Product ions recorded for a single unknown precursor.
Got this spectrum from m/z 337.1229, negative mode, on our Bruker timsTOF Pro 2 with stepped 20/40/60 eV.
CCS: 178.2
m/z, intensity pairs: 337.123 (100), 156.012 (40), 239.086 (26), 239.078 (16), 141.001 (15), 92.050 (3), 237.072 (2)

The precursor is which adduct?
[M-H]-
Neutral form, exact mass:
338.1300
Give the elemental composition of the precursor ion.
C16H21N2O4S-
Fragment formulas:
239.086 C11H15N2O2S-; 156.012 C6H6NO2S-; 141.001 C6H5O2S-
What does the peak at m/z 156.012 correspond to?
C6H6NO2S-
Formula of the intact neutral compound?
C16H22N2O4S
functional_groups:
amide; sulfonamide; benzene ring; piperidine
Top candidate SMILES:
O=C(C1CCCO1)N1CCCC(NS(=O)(=O)c2ccccc2)C1
